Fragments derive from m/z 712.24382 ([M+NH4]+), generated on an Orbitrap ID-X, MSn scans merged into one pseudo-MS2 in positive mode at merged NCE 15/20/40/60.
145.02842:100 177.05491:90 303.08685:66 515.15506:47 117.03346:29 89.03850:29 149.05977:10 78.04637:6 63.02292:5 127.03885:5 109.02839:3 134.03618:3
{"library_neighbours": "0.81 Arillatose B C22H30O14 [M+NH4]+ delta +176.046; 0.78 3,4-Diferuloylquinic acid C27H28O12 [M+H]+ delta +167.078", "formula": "C32H38O17", "diagnostic_ions": "177.05491 = feruloyl acylium", "class": "Hydroxycinnamic acids and derivatives", "np_class": "Shikimates and Phenylpropanoids > Phenylpropanoids (C6-C3) > Cinnamic acids and derivatives", "smiles": "COc1cc(C=CC(=O)OCC2OC(CO)(OC3OC(CO)C(O)C(O)C3O)C(OC(=O)C=Cc3ccc(O)c(OC)c3)C2O)ccc1O", "name": "helonioside A", "main_family": "Smilacaceae"}
